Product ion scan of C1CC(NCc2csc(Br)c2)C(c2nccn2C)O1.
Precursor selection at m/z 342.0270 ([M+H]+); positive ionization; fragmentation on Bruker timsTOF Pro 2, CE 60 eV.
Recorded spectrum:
high (> 30 %) at m/z 96.003 [C5H4S+] / 174.921 [C5H4BrS+].
mid (5–30 %) at m/z 94.996 [C5H3S+] / 95.061 [C5H7N2+] / 121.076 [C7H9N2+] / 123.092 [C7H11N2+].
low (≤ 5 %) at m/z 68.980 / 69.988 / 97.076 [C5H9N2+] / 107.061 [C6H7N2+] / 109.077 [C6H9N2+] / 119.062 [C7H7N2+] / 122.084 [C7H10N2+] / 122.891 / 123.055 [C6H7N2O+] / 130.950 / 148.087 [C8H10N3+] / 189.049.
CCS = 163.8
